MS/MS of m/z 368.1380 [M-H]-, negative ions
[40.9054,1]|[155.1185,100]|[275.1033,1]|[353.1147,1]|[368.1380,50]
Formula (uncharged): C17H24ClN3O4. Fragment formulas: 155.1185 C8H15N2O-. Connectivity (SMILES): COc1cc(NC(=O)N2CCCC(CNC(C)=O)C2)c(OC)cc1Cl. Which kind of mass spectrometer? Orbitrap ID-X. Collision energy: 20% (normalized).
